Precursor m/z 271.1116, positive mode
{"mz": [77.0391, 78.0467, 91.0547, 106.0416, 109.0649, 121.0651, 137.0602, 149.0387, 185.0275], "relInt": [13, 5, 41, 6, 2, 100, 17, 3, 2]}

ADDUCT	[M+H]+
FORMULA	C12H18N2O3S
FRAGMENTS	121.0651 C8H9O+; 91.0547 C7H7+; 77.0391 C6H5+
SMILES	COc1ccc(S(=O)(=O)N2CCC(N)C2)c(C)c1
INSTRUMENT	Bruker timsTOF Pro 2
COLLISION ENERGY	40 eV
CCS	162.9
